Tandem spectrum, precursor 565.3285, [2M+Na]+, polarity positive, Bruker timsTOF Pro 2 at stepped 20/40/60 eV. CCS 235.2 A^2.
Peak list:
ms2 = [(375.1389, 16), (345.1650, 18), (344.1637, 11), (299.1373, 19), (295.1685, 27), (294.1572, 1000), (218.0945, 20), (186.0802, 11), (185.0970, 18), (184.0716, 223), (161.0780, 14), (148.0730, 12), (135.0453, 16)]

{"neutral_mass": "271.1685", "formula": "C16H21N3O", "smiles": "Cc1c(C)nn(CCC(=O)Nc2ccc(C)cc2)c1C"}
